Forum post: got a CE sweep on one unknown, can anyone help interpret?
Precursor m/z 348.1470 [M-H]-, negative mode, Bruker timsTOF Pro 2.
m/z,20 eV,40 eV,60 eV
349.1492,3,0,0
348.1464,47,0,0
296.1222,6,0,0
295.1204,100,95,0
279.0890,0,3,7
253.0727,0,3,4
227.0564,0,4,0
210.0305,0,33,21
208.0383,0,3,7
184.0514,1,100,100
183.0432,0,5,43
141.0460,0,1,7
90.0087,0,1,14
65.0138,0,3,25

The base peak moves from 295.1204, C16H15N4O2-, at the lowest energy to 184.0514, C10H6N3O-, at the highest.
{"formula": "C19H19N5O2", "smiles": "CC(C1CC1)N(CCC#N)C(=O)c1c[nH]n2c1nc(=O)c1ccccc12"}
